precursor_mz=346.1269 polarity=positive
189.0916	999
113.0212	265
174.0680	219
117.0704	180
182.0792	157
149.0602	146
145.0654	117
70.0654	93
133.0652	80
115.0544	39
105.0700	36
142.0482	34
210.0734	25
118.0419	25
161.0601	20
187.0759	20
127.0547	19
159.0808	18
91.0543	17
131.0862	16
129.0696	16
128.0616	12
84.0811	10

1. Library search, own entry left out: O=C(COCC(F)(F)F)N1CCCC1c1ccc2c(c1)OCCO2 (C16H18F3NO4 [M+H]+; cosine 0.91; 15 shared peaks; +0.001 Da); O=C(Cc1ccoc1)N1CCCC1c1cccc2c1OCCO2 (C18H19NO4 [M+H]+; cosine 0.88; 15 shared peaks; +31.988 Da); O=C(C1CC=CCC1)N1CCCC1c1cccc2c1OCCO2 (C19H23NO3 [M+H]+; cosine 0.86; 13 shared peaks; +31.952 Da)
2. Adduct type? [M+H]+
3. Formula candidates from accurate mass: C13H19F4NO5 (-0.9 ppm), C16H18F3NO4 (+2.4 ppm), C10H19F3N5O3P (+5.4 ppm), C15H16FN7S (+7.0 ppm); 68 CHNOPSFCl formulas within 10 ppm
4. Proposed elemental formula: C16H18F3NO4
5. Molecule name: 1-[2-(2,3-dihydro-1,4-benzodioxin-5-yl)pyrrolidin-1-yl]-2-(2,2,2-trifluoroethoxy)ethan-1-one
6. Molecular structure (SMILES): O=C(COCC(F)(F)F)N1CCCC1c1cccc2c1OCCO2
7. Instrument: Bruker timsTOF Pro 2
8. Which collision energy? 40 eV
9. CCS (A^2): 169.3
